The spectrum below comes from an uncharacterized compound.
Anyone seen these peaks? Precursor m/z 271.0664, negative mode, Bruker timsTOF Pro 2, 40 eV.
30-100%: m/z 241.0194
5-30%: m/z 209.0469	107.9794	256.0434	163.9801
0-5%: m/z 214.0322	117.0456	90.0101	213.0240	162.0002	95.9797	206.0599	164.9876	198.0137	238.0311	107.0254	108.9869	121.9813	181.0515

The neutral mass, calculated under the [M-H]- assumption, is 271.0664 + 1.0073 = 272.0737 Da.
Got 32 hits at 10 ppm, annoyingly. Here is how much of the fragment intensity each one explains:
C13H12N4OS +1.8 ppm, 100%
C10H13FN4O2S -2.4 ppm, 94%
C12H14ClFN2O2 +3.3 ppm, 95%
C11H14FN2O3P +3.9 ppm, 99%
C11H17N2O2PS -4.3 ppm, 94%
The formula C13H12N4OS best accounts for the observed fragments, at +1.8 ppm and RDBE 10.
Proposed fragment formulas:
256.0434 C12H8N4OS-, loss of a methyl radical (CH3)
241.0194 C11H5N4OS-, loss of C2H6
209.0469 C11H5N4O-, loss of C2H6S
Which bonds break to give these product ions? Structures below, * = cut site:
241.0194 *Sc1nn(-c2ccccc2)c(NC(*)=O)c1C#N
209.0469 *C(=O)Nc1c(C#N)c(*)nn1-c1ccccc1
Pretty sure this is N-[4-cyano-3-(methylsulfanyl)-1-phenyl-1H-pyrazol-5-yl]acetamide, C13H12N4OS, SMILES CSc1nn(-c2ccccc2)c(NC(C)=O)c1C#N.
Closely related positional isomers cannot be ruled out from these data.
